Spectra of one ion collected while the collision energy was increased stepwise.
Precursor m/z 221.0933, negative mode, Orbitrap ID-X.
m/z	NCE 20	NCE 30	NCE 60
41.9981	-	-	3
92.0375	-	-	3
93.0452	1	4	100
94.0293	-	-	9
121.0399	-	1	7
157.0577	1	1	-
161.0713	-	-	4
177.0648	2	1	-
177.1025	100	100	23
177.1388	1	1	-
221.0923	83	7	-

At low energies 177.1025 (C10H13N2O-) dominates the spectrum; 93.0452 (C5H5N2-) does so at high energies.
Q: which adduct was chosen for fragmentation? [M-H]-. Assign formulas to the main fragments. 177.1025 C10H13N2O-; 93.0452 C5H5N2-. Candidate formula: C11H14N2O3. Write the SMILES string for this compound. CC(C)(C)C(=O)Nc1ccncc1C(=O)O.
